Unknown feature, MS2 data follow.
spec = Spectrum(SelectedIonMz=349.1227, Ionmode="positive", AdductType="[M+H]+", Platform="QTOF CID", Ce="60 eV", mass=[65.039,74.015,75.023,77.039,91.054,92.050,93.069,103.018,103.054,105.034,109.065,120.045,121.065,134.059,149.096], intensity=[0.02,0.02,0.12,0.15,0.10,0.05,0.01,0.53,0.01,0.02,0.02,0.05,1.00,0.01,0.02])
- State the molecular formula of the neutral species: C17H20N2O4S
- SMILES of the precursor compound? CCOc1ccc(CNS(=O)(=O)c2ccc(C(N)=O)cc2)cc1C
